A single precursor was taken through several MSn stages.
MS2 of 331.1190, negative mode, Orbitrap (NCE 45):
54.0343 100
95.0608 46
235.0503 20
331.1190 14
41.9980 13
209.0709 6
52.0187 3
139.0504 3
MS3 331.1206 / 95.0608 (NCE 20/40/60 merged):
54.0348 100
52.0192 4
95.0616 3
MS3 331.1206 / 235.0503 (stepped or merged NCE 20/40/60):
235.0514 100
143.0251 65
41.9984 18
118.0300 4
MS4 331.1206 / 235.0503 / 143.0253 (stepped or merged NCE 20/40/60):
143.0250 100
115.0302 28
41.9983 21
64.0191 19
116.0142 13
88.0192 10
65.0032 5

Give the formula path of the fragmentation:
C19H15N4O2-, minus C14H8N2O2 gives C5H7N2-
C19H15N4O2-, minus C5H8N2 gives C14H7N2O2-
1. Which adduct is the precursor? [M-H]-
2. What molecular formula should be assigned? C19H16N4O2
3. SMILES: c12ccccc1oc(-c1cccc(NC(=O)c3cc(C)nn3C)c1)n2
